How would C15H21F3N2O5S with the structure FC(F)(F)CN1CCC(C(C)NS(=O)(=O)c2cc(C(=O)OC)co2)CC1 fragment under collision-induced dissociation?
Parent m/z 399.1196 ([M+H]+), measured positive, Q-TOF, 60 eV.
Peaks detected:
76.0563 13
83.0106 12 C2H2F3+
83.0856 3 C6H11+
91.0356 3 C4H5F2+
92.0309 27 C3H4F2N+
96.0813 5 C6H10N+
110.0216 76 C3H3F3N+
112.0373 54 C3H5F3N+
113.0241 7
126.0530 100 C4H7F3N+
138.0530 73 C5H7F3N+
141.0188 4
152.0687 5 C6H9F3N+
164.0689 3 C7H9F3N+
188.9862 5 C6H5O5S+
194.1149 12 C9H15F3N+
Ion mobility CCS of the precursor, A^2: 185.4
